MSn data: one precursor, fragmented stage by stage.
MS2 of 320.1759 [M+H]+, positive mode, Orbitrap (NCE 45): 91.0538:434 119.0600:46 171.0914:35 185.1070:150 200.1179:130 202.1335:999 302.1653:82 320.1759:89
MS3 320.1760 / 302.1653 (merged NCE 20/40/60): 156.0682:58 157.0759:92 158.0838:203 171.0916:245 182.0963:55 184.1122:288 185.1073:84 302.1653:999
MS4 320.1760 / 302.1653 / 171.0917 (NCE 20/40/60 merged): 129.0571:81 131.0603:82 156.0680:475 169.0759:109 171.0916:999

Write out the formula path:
C20H22N3O+, minus H2O gives C20H20N3+, minus C9H9N gives C11H11N2+
Question: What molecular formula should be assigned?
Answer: C20H21N3O
Question: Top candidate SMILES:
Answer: O=C(Cc1ccccc1)N1CCC(c2nc3ccccc3[nH]2)CC1
